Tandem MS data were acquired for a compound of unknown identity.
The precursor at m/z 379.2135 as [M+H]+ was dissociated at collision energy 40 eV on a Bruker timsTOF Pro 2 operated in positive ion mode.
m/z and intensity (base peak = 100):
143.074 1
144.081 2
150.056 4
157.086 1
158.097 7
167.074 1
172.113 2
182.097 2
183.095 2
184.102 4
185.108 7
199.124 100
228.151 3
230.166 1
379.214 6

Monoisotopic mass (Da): 378.2056. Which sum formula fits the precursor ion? C22H27N4O2+. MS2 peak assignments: 199.124 C13H15N2+, 185.108 C12H13N2+, 184.102 C12H12N2+. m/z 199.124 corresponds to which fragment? C13H15N2+. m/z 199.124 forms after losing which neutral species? C9H12N2O2. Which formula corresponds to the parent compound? C22H26N4O2. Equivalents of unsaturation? 12. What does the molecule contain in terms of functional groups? amide; benzene ring; pyrazole. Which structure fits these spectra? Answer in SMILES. Cc1ccccc1-n1nc(C)c(CN(C)C(=O)c2onc3c2CCCC3)c1C.
